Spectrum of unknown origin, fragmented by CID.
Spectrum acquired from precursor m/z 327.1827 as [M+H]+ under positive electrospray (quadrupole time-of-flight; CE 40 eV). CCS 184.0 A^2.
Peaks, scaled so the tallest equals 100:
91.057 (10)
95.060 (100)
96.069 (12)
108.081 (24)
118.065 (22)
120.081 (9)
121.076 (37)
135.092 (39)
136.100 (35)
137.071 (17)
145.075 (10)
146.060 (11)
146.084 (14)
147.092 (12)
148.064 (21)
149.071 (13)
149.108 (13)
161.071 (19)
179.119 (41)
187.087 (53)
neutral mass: 326.1743
fragments: 187.087 C11H11N2O+; 179.119 C10H15N2O+; 95.060 C5H7N2+
formula: C18H22N4O2
rdbe: 10
groups: aniline nitrogen; benzene ring; pyrazole
name: 2-methyl-N-{[(2R,3S)-2-(1-methyl-1H-pyrazol-5-yl)oxan-3-yl]methyl}-1,3-benzoxazol-6-amine
smiles: Cc1nc2ccc(NCC3CCCOC3c3ccnn3C)cc2o1
